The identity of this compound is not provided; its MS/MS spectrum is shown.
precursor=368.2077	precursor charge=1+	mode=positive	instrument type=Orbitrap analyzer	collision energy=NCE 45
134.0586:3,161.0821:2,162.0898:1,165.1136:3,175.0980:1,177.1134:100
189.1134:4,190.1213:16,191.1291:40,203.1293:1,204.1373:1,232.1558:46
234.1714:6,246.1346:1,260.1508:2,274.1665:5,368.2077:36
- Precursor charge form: [M+H]+
- Suggest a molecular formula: C20H25N5O2
- Identify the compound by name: 1-(4-{2-ETHYL-2H,3H-IMIDAZO[1,2-C]PYRIMIDIN-7-YL}PIPERAZIN-1-YL)-2-PHENOXYETHAN-1-ONE
- Any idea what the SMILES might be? CCC1CN2C=NC(N3CCN(C(=O)COc4ccccc4)CC3)=CC2=N1
